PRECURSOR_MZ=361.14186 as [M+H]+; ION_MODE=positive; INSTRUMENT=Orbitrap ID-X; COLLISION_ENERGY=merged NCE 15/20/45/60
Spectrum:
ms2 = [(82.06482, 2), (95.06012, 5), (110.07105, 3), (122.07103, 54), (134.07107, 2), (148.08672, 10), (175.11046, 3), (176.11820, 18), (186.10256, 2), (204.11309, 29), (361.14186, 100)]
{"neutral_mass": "360.1353", "fragments": "204.11309 C11H14N3O+, 176.11820 C10H14N3+, 122.07103 C6H8N3+", "formula": "C18H21ClN4O2", "rdbe": "10", "groups": "amide; methoxy; benzene ring; piperidine; aryl chloride", "smiles": "COc1ccc(Cl)cc1NC(=O)C1CCN(c2ccc(C)nn2)CC1"}
